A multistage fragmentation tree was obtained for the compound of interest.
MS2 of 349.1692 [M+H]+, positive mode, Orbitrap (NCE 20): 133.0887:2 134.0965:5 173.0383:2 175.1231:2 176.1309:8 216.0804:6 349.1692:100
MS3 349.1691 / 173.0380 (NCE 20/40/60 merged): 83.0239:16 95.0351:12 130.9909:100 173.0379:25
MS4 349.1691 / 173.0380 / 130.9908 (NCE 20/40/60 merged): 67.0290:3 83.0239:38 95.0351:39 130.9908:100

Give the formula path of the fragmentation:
C17H25N4O2S+, minus C11H16N2 gives C6H9N2O2S+, minus C3H6 gives C3H3N2O2S+
1. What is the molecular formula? C17H24N4O2S
2. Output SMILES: n1(C(C)C)cc(S(=O)(=O)N2CCN(C)CC2c2ccccc2)cn1
